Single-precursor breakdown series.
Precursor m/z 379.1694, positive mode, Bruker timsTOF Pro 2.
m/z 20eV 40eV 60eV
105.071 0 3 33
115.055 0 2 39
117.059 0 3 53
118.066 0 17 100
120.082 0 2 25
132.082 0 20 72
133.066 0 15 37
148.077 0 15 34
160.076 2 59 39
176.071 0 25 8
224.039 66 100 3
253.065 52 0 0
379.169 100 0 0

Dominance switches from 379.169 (C19H27N2O4S+) to 118.066 (C8H8N+) across the collision energy range.
Q: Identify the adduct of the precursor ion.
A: [M+H]+
Q: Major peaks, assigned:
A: 224.039 C10H10NO3S+; 160.076 C10H10NO+; 148.077 C9H10NO+; 132.082 C9H10N+; 120.082 C8H10N+; 118.066 C8H8N+; 117.059 C8H7N+; 115.055 C9H7+
Q: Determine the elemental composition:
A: C19H26N2O4S
Q: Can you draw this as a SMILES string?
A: O=C1CCCc2cc(S(=O)(=O)N3CCCC3C3CCOCC3)ccc2N1
